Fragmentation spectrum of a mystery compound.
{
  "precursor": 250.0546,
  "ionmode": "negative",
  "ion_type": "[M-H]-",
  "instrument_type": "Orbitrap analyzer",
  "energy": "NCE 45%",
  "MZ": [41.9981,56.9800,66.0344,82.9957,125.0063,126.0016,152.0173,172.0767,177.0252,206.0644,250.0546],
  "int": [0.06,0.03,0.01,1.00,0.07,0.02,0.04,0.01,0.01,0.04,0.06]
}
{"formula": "C12H13NO3S", "smiles": "O=C(O)C1CC2CCC1N2C(=O)c1ccsc1"}
